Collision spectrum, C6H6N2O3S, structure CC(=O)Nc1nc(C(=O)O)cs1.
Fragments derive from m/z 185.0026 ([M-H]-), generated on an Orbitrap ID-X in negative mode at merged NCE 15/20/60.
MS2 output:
40.019   12; 41.998   4; 57.975   57; 58.029   7; 64.006   2; 65.014   7; 81.975   3; 83.025   5; 107.025   8; 141.012   100; 185.002   5
